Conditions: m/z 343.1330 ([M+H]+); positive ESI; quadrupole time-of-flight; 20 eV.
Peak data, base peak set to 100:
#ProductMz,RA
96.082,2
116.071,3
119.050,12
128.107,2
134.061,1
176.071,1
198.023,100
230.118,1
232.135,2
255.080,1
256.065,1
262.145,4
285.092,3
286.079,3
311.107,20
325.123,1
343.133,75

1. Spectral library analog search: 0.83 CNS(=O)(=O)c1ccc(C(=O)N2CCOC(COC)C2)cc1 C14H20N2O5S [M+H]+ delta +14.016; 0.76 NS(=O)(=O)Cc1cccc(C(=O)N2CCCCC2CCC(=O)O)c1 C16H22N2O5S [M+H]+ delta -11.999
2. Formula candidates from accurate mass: C8H19F5N6OS (-1.2 ppm), C15H22N2O5S (+2.3 ppm), C13H24FO7P (+4.0 ppm), C9H23N6O4PS (+5.3 ppm), C13H21F3N2O3S (+9.4 ppm); 74 CHNOPSFCl formulas within 10 ppm
3. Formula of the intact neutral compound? C15H22N2O5S
4. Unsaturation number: 6
5. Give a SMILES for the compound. COCC1CN(C(=O)c2cccc(CS(N)(=O)=O)c2)CC(C)O1
